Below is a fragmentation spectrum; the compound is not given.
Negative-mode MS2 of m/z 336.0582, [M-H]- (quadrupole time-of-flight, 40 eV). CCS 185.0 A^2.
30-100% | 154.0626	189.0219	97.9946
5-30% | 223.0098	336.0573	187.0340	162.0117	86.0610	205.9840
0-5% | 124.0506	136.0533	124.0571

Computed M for [M-H]-: 336.0582 + 1.0073 = 337.0655
Filtering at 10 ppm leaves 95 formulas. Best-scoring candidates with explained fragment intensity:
C15H16ClN3O2S +0.9 ppm, 100%
C14H16N3O3PS +1.4 ppm, 100%
C9H11F3N7O2P -2.7 ppm, 100%
C13H12FN5O3S +2.9 ppm, 100%
Fragment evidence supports C15H16ClN3O2S and C14H16N3O3PS equally; accepted formula C15H16ClN3O2S at +0.9 ppm with RDBE 9.
Reading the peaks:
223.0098 C10H8ClN2S-, loss of C5H7NO2
205.9840 C10H5ClNS-, loss of C5H10N2O2
187.0340 C10H7N2S-, loss of C5H8ClNO2
97.9946 C3H2N2S-, loss of C12H13ClNO2
86.0610 C4H8NO-, loss of C11H7ClN2OS
Taken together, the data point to N-{5-[(2-chlorophenyl)methyl]-1,3-thiazol-2-yl}morpholine-4-carboxamide (C15H16ClN3O2S; O=C(Nc1ncc(Cc2ccccc2Cl)s1)N1CCOCC1).
